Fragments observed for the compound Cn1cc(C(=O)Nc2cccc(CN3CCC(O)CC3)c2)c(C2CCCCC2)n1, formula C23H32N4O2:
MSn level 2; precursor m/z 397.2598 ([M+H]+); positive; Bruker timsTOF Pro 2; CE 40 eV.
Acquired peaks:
95.061   64 "C5H7N2+" / 123.056   39 "C6H7N2O+" / 130.066   27 "C9H8N+" / 132.045   90 "C8H6NO+" / 133.076   111 "C8H9N2+" / 145.077   40 "C9H9N2+" / 147.092   25 "C9H11N2+" / 161.108   226 "C10H13N2+" / 163.124   56 "C10H15N2+" / 171.092   465 "C11H11N2+" / 189.103   1000 "C11H13N2O+" / 191.119   45 "C11H15N2O+" / 214.098   110 "C12H12N3O+" / 228.113   29 "C13H14N3O+" / 296.176   160 "C18H22N3O+" / 379.251   79 "C23H31N4O+" / 397.260   22 "C23H33N4O2+"
